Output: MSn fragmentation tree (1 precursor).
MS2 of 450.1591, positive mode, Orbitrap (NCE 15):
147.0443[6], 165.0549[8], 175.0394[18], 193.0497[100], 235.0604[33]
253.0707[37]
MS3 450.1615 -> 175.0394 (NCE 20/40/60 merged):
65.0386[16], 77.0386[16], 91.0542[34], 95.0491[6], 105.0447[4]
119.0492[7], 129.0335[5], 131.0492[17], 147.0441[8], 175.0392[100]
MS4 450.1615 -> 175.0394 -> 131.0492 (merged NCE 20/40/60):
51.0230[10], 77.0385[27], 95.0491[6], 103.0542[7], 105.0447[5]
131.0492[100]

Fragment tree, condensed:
C18H28NO12+ -(C8H21NO9)-> C10H7O3+ -(CO2)-> C9H7O+
{"adduct": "[M+NH4]+", "formula": "C18H24O12", "class": "Prenol lipids / Terpene glycosides", "name": "Asperulosidic acid", "smiles": "CC(=O)OCC1=CC(O)C2C(C(=O)O)=COC(OC3OC(CO)C(O)C(O)C3O)C12", "reported_from": "Morinda citrifolia, Morinda elliptica, Morinda coreia and 22 more"}
